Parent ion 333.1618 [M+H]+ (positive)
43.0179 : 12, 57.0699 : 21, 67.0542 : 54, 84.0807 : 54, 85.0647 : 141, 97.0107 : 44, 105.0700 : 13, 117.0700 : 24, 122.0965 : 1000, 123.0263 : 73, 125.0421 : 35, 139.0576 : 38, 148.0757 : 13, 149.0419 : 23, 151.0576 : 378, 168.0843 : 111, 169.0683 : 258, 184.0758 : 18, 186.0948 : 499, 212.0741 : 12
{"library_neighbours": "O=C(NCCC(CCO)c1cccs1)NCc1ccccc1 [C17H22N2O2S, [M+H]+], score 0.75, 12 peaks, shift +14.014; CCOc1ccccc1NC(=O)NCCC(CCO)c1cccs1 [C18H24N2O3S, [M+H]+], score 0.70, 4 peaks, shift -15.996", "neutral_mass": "332.1558", "formula": "C18H24N2O2S", "smiles": "c1c(NC(=O)NCCC(CCO)c2cccs2)ccc(C)c1C", "instrument": "Orbitrap ID-X", "collision_energy": "NCE 30%"}
